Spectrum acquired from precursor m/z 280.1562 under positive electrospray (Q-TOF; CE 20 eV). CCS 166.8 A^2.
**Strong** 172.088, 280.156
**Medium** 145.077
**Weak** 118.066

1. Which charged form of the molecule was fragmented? [M+H]+
2. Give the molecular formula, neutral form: C16H17N5
3. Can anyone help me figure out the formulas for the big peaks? 172.088 C10H10N3+, 118.066 C8H8N+
4. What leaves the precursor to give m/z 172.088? C6H8N2
5. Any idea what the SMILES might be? Cc1cccc(NCc2ccc(-n3cncn3)c(C)c2)n1
